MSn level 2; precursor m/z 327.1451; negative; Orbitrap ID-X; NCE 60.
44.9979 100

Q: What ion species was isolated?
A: [M+HCOO]-
Q: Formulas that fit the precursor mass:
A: C11H18F4N4 (+0.5 ppm), C15H22O5 (+0.6 ppm), C16H26S2 (-2.5 ppm), C9H23N4O4P (+4.3 ppm); 10 CHNOPSFCl formulas within 5 ppm
Q: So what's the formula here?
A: C15H22O5
Q: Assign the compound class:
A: Organoheterocyclic compounds / Naphthofurans
Q: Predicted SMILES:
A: CC12CCC(O)C(C)(C)C1C(O)C=C1COC(=O)C12O
